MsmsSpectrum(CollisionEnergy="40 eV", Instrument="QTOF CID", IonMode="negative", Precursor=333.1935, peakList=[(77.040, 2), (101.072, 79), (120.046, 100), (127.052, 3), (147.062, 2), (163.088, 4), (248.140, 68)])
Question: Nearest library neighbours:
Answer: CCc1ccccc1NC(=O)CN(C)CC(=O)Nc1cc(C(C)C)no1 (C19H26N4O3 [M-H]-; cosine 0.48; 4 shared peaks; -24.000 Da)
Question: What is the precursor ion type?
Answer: [M-H]-
Question: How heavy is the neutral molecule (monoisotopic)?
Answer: 334.2005
Question: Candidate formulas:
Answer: C17H26N4O3 (+0.9 ppm), C10H26N10OS (-1.2 ppm), C15H28F2N4S (+1.5 ppm), C12H26F4N4O2 (+4.8 ppm); 20 CHNOPSFCl formulas within 10 ppm
Question: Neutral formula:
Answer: C17H26N4O3
Question: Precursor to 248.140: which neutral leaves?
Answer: C4H7NO
Question: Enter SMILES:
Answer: CCCNC(=O)NC(C)(C)C(=O)NCCNC(=O)c1ccccc1
Question: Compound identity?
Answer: 2-methyl-N-[2-(phenylformamido)ethyl]-2-[(propylcarbamoyl)amino]propanamide
